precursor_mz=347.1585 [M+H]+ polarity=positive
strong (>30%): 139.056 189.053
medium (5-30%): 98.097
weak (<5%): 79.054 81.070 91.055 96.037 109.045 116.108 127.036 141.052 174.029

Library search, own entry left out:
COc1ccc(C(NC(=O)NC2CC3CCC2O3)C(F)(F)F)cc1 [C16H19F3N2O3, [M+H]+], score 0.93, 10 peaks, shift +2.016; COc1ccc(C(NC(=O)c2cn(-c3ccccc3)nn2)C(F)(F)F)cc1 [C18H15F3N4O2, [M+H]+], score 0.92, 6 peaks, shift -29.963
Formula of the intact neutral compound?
C16H21F3N2O3
Which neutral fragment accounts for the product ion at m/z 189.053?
C7H14N2O2
What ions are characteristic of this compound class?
91.055 = benzyl/tropylium
Identify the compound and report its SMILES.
c1cc(OC)ccc1C(NC(=O)N1CCCC(CO)C1)C(F)(F)F
Instrument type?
Bruker timsTOF Pro 2
CE:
60 eV
Collision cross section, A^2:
175.3
